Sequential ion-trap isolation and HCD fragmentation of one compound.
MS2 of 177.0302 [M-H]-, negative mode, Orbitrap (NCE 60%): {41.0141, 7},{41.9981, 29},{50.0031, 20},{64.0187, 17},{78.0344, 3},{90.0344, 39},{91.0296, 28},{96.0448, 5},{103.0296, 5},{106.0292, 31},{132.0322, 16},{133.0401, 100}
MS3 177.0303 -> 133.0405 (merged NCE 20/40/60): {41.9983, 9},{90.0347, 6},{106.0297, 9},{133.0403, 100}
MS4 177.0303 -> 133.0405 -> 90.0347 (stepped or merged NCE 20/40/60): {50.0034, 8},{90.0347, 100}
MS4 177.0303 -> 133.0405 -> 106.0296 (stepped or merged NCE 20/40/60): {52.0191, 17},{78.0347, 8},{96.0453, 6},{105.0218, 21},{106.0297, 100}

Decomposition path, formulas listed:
C8H5N2O3- -(CO2)-> C7H5N2O- -(CHNO)-> C6H4N-
C8H5N2O3- -(CO2)-> C7H5N2O- -(CHN)-> C6H4NO-
Question: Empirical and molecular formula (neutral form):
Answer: C8H6N2O3
Question: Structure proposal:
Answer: O=C1Cc2c(C(=O)O)ccnc2N1
